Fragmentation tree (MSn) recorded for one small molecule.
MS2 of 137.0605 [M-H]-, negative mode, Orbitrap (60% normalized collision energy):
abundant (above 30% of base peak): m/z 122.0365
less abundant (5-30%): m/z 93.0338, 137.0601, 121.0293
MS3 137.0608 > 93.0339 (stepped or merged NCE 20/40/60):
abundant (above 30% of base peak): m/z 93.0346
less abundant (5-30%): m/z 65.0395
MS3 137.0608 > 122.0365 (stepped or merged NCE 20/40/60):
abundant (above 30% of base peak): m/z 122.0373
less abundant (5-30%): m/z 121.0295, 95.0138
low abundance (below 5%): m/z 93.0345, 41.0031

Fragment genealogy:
C8H9O2- -(C2H4O)-> C6H5O-
C8H9O2- -(CH3)-> C7H6O2-
{"formula": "C8H10O2", "smiles": "CCc1ccc(O)c(O)c1", "name": "4-Ethylcatechol"}
